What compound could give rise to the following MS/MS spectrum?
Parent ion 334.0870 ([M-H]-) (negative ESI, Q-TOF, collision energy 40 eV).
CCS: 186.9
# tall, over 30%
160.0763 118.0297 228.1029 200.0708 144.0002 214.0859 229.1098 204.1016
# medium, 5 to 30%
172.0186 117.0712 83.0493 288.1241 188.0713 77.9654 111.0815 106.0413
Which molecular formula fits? C15H17N3O4S. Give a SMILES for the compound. O=S(=O)(c1cn[nH]c1C)N1CC(C(=O)O)C(c2ccccc2)C1.
